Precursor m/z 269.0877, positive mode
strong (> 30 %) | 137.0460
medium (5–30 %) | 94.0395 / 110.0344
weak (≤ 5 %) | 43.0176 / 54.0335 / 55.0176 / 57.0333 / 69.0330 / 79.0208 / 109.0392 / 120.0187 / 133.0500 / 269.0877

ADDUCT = [M+H]+
FORMULA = C10H12N4O5
RDBE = 7
CLASS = Pyrazolo3,4-dpyrimidine glycosides
SMILES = OCC1OC(n2ncc3c(O)ncnc32)C(O)C1O
INSTRUMENT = Orbitrap ID-X
COLLISION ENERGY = merged NCE 15/20/60
